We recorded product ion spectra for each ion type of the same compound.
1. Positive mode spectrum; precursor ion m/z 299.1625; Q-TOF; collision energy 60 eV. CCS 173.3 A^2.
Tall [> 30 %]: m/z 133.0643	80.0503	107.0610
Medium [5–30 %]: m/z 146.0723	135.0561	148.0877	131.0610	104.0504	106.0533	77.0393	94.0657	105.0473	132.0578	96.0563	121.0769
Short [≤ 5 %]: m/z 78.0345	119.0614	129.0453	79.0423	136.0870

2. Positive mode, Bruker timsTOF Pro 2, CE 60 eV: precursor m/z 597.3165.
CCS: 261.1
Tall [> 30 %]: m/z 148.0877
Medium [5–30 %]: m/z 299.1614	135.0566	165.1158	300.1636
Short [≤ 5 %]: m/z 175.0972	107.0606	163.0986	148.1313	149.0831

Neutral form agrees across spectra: 298.1552 from 299.1625 as [M+H]+; 298.1546 from 597.3165 as [2M+H]+.
From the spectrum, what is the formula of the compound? C15H18N6O
Note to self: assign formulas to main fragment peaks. from the [M+H]+ precursor, 148.0877 C8H10N3+, 146.0723 C8H8N3+, 135.0561 C7H7N2O+, 107.0610 C6H7N2+, 80.0503 C5H6N+
Structural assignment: Cc1ncc(C(=O)N2CCCC2c2ccc(N)nn2)c(C)n1
What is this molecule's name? 6-[1-(2,4-dimethylpyrimidine-5-carbonyl)pyrrolidin-2-yl]pyridazin-3-amine
